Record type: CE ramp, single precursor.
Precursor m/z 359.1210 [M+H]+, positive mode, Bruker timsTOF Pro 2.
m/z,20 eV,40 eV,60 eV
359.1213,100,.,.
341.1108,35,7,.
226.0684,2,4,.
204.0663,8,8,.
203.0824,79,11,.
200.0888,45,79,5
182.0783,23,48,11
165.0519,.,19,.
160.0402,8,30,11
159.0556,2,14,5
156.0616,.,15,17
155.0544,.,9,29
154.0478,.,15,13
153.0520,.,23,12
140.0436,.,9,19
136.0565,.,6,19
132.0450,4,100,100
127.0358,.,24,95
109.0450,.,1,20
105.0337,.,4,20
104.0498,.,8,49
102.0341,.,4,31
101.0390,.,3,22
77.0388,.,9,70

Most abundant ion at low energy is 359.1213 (C19H17F2N2O3+); at high energy it is 132.0450 (C8H6NO+).
Q: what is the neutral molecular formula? C19H16F2N2O3
Enter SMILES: O=C(Cc1noc2ccccc12)N1CCOC(c2ccc(F)cc2F)C1
